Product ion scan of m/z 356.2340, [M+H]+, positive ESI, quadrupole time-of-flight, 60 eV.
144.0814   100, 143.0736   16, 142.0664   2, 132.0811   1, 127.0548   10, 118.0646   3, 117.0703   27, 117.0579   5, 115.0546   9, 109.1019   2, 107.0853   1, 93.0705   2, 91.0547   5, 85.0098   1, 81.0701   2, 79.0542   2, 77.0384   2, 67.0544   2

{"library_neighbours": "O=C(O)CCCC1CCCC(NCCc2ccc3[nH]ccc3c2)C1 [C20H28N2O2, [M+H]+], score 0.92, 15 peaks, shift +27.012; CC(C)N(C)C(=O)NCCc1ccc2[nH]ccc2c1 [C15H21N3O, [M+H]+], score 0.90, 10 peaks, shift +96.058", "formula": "C21H29N3O2", "diagnostic_ions": "91.0547 = benzyl/tropylium", "rdbe": "9", "smiles": "c1cc2c(CCNC(=O)NC3CCC4(CCOCC4)CC3)cccc2[nH]1"}
